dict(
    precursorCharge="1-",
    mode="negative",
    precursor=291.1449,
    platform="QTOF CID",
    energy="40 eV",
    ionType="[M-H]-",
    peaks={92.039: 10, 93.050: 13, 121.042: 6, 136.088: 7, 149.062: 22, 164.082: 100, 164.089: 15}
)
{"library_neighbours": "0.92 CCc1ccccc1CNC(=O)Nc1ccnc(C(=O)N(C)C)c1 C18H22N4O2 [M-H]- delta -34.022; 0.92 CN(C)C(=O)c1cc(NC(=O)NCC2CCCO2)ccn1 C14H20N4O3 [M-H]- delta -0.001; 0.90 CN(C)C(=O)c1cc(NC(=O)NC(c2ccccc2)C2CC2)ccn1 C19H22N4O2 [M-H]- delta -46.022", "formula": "C14H20N4O3", "precursor_ion": "C14H19N4O3-", "fragments": "164.082 C8H10N3O-, 136.088 C7H10N3-, 121.042 C6H5N2O-, 92.039 C5H4N2-", "smiles": "CN(C)C(=O)c1cc(NC(=O)NC2(C)CCOC2)ccn1"}
